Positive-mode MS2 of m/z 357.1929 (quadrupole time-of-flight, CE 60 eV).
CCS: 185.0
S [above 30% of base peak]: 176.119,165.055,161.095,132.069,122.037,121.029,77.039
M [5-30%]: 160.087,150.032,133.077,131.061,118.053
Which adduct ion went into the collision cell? [M+H]+. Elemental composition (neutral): C19H24N4O3. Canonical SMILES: COc1cccc(C(=O)N2CCCC2c2ccc(N(C)C)nn2)c1OC.
